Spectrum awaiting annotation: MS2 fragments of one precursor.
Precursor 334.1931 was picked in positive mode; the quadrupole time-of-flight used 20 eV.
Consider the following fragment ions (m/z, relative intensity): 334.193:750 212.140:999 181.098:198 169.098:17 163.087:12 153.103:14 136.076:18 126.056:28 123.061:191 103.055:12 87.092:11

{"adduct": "[M+H]+", "neutral_mass": "333.1853", "precursor_ion": "C18H25FN3O2+", "fragments": "212.140 C10H18N3O2+, 181.098 C9H13N2O2+, 123.061 C8H8F+", "formula": "C18H24FN3O2", "rdbe": "8", "groups": "amide; tertiary amine; benzene ring; piperazine; aryl fluoride", "name": "1-{4-[1-(3-fluorophenyl)ethyl]piperazine-1-carbonyl}-N-methylcyclopropane-1-carboxamide", "smiles": "CNC(=O)C1(C(=O)N2CCN(C(C)c3cccc(F)c3)CC2)CC1"}
